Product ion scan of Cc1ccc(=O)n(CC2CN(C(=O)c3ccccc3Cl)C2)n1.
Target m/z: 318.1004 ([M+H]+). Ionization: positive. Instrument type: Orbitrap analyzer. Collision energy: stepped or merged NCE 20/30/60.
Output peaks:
[69.0332, 0.05];[95.0600, 0.03];[111.0550, 0.13];[123.0550, 0.13];[129.0099, 0.03];[135.0915, 0.06];[138.9942, 1.00];[141.0656, 0.02];[151.0864, 0.06];[163.0865, 0.27];[181.0971, 0.43];[208.0524, 0.25];[318.0999, 0.62]
